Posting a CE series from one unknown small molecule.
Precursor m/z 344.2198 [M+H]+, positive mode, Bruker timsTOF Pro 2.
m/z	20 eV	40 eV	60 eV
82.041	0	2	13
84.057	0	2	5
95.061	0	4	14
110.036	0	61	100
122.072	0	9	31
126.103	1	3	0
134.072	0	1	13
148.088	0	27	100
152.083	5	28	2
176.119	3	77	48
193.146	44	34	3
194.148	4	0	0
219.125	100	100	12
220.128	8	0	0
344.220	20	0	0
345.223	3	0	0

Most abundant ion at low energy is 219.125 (C11H15N4O+); at high energy it is 148.088 (C8H10N3+).
Based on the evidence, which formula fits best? C17H25N7O. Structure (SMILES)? Cc1ccc(N2CCCC(NC(=O)Nc3ccn(C(C)C)n3)C2)nn1.
